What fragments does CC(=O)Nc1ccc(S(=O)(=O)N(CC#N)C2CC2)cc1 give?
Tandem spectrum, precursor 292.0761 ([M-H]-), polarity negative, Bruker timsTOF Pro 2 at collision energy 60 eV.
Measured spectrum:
| m/z | rel. int. | ion |
|---|---|---|
| 134.0253 | 27 |  |
| 133.0533 | 53 | C8H7NO- |
| 118.0301 | 100 | C7H4NO- |
| 106.0294 | 4 |  |
| 92.0507 | 6 | C6H6N- |
| 91.0433 | 32 | C6H5N- |
| 78.0350 | 3 | C5H4N- |
Ion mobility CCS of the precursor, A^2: 165.5
